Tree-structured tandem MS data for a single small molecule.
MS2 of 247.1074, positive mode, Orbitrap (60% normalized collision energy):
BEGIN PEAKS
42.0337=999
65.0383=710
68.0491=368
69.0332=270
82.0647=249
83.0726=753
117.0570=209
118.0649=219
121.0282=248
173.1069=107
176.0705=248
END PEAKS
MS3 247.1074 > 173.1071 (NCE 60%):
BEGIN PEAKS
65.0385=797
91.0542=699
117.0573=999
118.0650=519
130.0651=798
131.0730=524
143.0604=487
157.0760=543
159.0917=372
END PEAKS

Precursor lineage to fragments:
C13H15N2O3+ -(C2H2O3)-> C11H13N2+
{"adduct": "[M+H]+", "formula": "C13H14N2O3", "smiles": "COc1ccc(C(=O)O)cc1-n1nc(C)cc1C"}
